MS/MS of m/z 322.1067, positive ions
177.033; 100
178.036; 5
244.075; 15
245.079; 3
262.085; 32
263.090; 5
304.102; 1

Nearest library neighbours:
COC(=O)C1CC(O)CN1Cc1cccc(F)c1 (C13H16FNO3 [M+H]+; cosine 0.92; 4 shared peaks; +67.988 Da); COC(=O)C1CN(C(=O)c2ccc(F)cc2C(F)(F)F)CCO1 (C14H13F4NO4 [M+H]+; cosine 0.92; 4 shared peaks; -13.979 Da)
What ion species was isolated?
[M+H]+
Possible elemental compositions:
C14H15F4NO3 (+1.9 ppm), C20H16FNS (+2.1 ppm), C12H12FN7O3 (+2.7 ppm); 63 CHNOPSFCl formulas within 10 ppm
What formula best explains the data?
C14H15F4NO3
Report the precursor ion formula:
C14H16F4NO3+
Predicted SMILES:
COC(=O)C1CC(O)CN1Cc1cc(F)cc(C(F)(F)F)c1
Which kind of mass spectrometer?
Bruker timsTOF Pro 2
Which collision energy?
40 eV
CCS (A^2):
166.5
